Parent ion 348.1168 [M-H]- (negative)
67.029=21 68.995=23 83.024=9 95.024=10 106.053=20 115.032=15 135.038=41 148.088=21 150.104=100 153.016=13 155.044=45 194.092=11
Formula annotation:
C17H17F2N3O3
What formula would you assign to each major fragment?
150.104 C8H12N3-, 148.088 C8H10N3-, 67.029 C3H3N2-
Which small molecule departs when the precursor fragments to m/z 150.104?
C9H4F2O3
Which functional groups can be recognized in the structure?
carboxylic acid, amide, benzene ring, piperidine, pyrazole, aryl fluoride
Which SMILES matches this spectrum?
O=C(O)c1cn[nH]c1C1CCCCN1C(=O)Cc1cccc(F)c1F
Instrument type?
Bruker timsTOF Pro 2
Collision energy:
60 eV
Collision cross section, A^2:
175.7
